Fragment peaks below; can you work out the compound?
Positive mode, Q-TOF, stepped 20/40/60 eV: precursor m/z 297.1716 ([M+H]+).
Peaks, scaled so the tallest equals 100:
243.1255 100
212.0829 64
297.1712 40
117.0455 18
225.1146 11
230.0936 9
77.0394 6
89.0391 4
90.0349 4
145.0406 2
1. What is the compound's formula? C17H20N4O
2. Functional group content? amide, benzene ring
3. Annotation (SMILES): CN(CC1CC1)C(=O)c1nc(C2CC2)n(-c2ccccc2)n1
